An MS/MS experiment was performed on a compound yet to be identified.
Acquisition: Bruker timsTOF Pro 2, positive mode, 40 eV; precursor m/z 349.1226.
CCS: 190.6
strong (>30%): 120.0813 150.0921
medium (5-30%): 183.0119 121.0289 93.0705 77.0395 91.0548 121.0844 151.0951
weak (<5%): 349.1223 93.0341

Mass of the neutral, [M+H]+ basis: 349.1226 - 1.0073 = 348.1153 Da
Only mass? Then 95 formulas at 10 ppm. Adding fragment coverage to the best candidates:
C10H20N8O2S2 +0.7 ppm, 100%
C12H15F3N6O3 -1.3 ppm, 100%
C15H14F2N6O2 +2.0 ppm, 100%
C17H20N2O4S +2.7 ppm, 100%
C13H20N2O9 -4.5 ppm, 100%
Both C17H20N2O4S and C13H20N2O9 annotate the same product ions, yet the formula is C17H20N2O4S (+2.7 ppm, RDBE 9).
So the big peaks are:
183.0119 C8H7O3S+, loss of C9H14N2O
150.0921 C9H12NO+, loss of C8H9NO3S
120.0813 C8H10N+, loss of C9H11NO4S
91.0548 C7H7+, loss of C10H14N2O4S
77.0395 C6H5+, loss of C11H16N2O4S; phenyl
Proposed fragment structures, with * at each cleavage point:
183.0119 *C(=O)c1ccc(S(C)(=O)=O)cc1
150.0921 *Cc1ncc(C)c(OC)c1C
120.0813 *Cc1ncc(C)c(*)c1C
77.0395 *c1ccc(*)cc1
Compound: COc1c(C)cnc(CNC(=O)c2ccc(S(C)(=O)=O)cc2)c1C; Formula: C17H20N2O4S
